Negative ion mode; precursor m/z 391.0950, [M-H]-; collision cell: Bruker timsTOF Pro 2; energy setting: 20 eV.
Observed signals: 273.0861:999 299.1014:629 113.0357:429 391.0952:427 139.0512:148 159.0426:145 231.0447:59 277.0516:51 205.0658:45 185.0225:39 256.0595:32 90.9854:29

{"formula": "C16H19F3N2O4S", "smiles": "C1CS(=O)(=O)CCN1C(=O)C(C)NC(=O)Cc1ccc(C(F)(F)F)cc1"}
